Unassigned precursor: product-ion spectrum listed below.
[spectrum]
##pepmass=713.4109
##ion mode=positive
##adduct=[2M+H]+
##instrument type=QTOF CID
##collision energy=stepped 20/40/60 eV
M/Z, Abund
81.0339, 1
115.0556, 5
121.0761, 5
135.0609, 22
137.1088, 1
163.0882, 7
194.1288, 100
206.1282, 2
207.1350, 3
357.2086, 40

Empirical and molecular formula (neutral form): C20H25FN4O
Structure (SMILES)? CN1C(=O)CCC(CNC2CCc3ccc(F)cc32)C1c1cnn(C)c1
